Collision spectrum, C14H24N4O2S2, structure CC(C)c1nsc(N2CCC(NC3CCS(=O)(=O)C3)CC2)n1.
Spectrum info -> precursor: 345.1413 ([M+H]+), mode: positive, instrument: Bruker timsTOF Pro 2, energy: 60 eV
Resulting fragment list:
# 5-30%
210.107 [C10H16N3S+] / 182.076 [C8H12N3S+] / 141.048 [C6H9N2S+] / 109.076 [C6H9N2+] / 108.068 [C6H8N2+] / 93.045 / 92.050 [C6H6N+] / 87.026 / 82.065 [C5H8N+] / 80.050 [C5H6N+] / 70.066 [C4H8N+]
# 30-100%
156.059 [C6H10N3S+] / 114.037 [C5H8NS+] / 102.037 [C4H8NS+] / 87.001 [C2H3N2S+]
